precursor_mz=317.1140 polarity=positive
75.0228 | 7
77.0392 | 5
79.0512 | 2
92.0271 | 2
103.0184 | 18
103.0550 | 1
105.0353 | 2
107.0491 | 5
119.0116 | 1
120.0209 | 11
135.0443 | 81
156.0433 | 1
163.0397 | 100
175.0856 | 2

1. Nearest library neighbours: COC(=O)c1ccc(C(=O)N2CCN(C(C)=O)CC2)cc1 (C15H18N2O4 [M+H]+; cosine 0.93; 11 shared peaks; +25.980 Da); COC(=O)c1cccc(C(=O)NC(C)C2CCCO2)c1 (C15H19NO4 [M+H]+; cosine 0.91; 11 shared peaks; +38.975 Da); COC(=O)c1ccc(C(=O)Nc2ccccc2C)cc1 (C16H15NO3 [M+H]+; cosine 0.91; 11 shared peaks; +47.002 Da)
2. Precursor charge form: [M+H]+
3. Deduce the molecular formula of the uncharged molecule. C16H16N2O5
4. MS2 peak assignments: 163.0397 C9H7O3+, 135.0443 C8H7O2+, 120.0209 C7H4O2+, 103.0184 C7H3O+, 75.0228 C6H3+
5. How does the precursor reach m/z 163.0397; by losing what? C7H10N2O2
6. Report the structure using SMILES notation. COC(=O)c1cccc(C(=O)N(C2CC2)C2CC(=O)NC2=O)c1
7. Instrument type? Bruker timsTOF Pro 2
8. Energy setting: 40 eV
9. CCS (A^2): 172.1
